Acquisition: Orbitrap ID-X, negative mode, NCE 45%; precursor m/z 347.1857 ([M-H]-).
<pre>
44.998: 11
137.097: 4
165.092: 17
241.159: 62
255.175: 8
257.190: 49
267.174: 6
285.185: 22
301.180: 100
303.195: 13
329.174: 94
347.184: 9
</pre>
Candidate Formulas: C10H26F2N6O5 (-0.9 ppm), C20H28O5 (-2.0 ppm), C13H25FN6O4 (+2.4 ppm), C21H32S2 (-4.5 ppm); 14 CHNOPSFCl formulas within 5 ppm
Formula: C20H28O5
Class: Lipids and lipid-like molecules > Prenol lipids > Terpene lactones
Groups: carboxylic acid; lactone; alcohol
Smiles: C=C1CC2(C(=O)O)CC1CCC2C1(C)CCCC2(C)C(=O)OC(O)C21
